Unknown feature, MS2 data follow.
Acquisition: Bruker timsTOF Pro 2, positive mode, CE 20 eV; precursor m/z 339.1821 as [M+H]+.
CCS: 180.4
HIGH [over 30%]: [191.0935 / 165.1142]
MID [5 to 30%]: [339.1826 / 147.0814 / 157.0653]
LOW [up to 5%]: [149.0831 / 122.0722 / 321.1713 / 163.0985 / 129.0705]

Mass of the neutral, [M+H]+ basis: 339.1821 - 1.0073 = 338.1748 Da
Elemental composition C19H22N4O2 (+1.6 ppm, RDBE 11), picked from 38 formulas within 10 ppm.
Fragment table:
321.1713 C19H21N4O+, loss of water (H2O)
191.0935 C9H11N4O+, loss of C10H12O
165.1142 C8H13N4+, loss of C11H10O2
157.0653 C11H9O+, loss of C8H14N4O
149.0831 C7H9N4+, loss of C12H14O2
147.0814 C10H11O+, loss of C9H12N4O
122.0722 C6H8N3+, loss of C13H15NO2
Assigned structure O=C(N1CCN(c2ncccn2)CC1)C1(O)CCc2ccccc2C1; molecular formula C19H22N4O2.
